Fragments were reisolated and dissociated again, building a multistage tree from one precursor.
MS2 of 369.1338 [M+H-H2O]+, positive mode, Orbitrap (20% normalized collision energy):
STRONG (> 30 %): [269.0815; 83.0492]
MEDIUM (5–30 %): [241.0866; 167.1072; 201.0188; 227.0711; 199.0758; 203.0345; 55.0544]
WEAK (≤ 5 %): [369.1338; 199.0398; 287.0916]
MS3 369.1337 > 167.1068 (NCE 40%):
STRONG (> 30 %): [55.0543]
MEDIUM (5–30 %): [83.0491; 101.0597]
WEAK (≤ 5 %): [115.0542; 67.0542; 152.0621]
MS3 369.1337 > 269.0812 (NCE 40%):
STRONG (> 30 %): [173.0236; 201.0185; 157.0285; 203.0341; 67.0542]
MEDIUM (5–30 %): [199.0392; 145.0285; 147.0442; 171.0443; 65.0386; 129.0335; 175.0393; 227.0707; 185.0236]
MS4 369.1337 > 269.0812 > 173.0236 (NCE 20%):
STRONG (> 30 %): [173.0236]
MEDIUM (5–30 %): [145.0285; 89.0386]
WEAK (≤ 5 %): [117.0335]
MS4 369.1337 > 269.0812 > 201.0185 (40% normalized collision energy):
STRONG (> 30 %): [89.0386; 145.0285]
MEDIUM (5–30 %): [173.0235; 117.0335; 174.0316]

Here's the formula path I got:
C21H21O6+ -(C11H6O4)-> C10H15O2+
C21H21O6+ -(C5H8O2)-> C16H13O4+ -(C6H8O)-> C10H5O3+
C21H21O6+ -(C5H8O2)-> C16H13O4+ -(C5H8)-> C11H5O4+
Neutral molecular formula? C21H22O7. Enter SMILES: CC=C(C)C(=O)OC(COc1c2occc2cc2ccc(=O)oc12)C(C)(C)O. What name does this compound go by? Tomasin.
